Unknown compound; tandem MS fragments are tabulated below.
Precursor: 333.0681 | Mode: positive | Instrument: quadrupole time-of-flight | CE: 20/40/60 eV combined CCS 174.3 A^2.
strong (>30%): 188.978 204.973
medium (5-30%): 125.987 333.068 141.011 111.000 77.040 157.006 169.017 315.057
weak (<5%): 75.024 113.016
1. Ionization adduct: [M+H]+
2. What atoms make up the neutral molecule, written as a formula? C13H17ClN2O4S
3. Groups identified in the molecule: lactam; methoxy; sulfonamide; benzene ring; aryl chloride
4. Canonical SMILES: CC1(C)CNC(=O)C1NS(=O)(=O)c1ccc(OC)c(Cl)c1
